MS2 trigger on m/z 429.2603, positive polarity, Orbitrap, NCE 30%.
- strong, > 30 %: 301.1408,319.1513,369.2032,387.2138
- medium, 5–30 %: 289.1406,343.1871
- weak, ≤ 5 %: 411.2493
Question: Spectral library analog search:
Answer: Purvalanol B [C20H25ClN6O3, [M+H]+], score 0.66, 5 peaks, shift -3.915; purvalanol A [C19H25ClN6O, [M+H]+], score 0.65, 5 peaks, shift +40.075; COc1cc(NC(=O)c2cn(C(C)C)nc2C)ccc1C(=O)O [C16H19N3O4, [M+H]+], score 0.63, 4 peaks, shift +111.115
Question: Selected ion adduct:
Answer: [M+H]+
Question: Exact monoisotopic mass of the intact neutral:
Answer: 428.2536
Question: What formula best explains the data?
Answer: C22H32N6O3
Question: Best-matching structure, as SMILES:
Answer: CCc1cc(CC)n(-c2nc3c(c(=O)n(CC(=O)C(C)(C)C)c(=O)n3C)n2C(C)C)n1
Question: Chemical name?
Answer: 8-(3,5-Diethylpyrazolyl)-1-(3,3-dimethyl-2-oxobutyl)-3-methyl-7-(methylethyl)-1,3,7-trihydropurine-2,6-dione
